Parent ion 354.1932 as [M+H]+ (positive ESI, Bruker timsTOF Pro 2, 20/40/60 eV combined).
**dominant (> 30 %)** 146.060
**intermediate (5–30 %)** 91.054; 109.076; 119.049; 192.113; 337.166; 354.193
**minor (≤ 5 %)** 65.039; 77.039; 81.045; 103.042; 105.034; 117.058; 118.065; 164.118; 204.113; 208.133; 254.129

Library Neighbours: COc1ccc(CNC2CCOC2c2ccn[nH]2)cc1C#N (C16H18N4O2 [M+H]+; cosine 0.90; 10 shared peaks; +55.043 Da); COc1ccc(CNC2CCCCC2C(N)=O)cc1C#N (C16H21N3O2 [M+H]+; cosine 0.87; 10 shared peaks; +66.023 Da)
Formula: C19H23N5O2
Fragments: 337.166 C19H21N4O2+; 146.060 C9H8NO+; 119.049 C8H7O+; 109.076 C6H9N2+; 91.054 C7H7+
Groups: lactam; methoxy; secondary amine; nitrile; benzene ring; pyrazole
Smiles: CCn1nccc1C1NC(=O)CCC1NCc1ccc(OC)c(C#N)c1
